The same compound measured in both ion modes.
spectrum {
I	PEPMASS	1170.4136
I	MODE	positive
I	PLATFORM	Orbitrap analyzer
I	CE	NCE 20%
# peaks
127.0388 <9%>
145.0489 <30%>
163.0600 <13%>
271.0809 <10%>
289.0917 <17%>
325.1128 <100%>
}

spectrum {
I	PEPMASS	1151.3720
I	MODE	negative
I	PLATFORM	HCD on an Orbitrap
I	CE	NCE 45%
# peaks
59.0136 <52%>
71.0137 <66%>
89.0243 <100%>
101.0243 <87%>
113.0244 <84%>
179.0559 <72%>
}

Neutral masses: 1152.3798 from 1170.4136 as [M+NH4]+, 1152.3793 from 1151.3720 as [M-H]-.
Which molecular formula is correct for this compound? C42H72O36. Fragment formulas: from the [M-H]- precursor, 179.0559 C6H11O6-, 113.0244 C5H5O3-, 101.0243 C4H5O3-, 89.0243 C3H5O3-, 71.0137 C3H3O2-. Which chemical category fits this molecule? Organic oxygen compounds / Organooxygen compounds. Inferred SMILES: OCC1OC(OC2(COC3(COC4(COC5(COC6(COC7(CO)OC(CO)C(O)C7O)OC(CO)C(O)C6O)OC(CO)C(O)C5O)OC(CO)C(O)C4O)OC(CO)C(O)C3O)OC(CO)C(O)C2O)C(O)C(O)C1O. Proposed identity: 1-Kestoheptaose.
